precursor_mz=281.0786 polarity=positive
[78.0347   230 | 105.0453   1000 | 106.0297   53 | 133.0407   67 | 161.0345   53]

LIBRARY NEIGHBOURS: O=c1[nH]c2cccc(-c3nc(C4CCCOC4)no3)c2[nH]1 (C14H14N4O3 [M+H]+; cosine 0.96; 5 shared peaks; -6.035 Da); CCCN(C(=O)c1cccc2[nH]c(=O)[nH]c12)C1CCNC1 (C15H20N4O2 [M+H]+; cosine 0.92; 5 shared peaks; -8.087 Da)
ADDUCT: [M+H]+
FORMULA: C13H8N6O2
PRECURSOR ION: C13H9N6O2+
FRAGMENTS: 133.0407 C7H5N2O+, 105.0453 C6H5N2+
SMILES: O=c1[nH]c2cccc(-c3nc(-c4cnccn4)no3)c2[nH]1
INSTRUMENT: Bruker timsTOF Pro 2
COLLISION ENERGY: 60 eV
CCS: 230.0
